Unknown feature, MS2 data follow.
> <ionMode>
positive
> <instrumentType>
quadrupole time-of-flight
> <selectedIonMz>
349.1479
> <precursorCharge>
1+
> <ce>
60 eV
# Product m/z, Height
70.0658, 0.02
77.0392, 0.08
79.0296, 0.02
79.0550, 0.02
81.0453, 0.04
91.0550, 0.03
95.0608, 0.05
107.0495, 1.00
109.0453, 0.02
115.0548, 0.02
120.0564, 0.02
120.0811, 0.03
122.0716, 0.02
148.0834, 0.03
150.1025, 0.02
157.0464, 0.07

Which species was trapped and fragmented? [M+H]+
Neutral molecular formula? C17H18F2N4O2
Structure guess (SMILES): O=C(NCc1ccc(OC(F)F)cc1)c1ccc(N2CCCC2)nn1
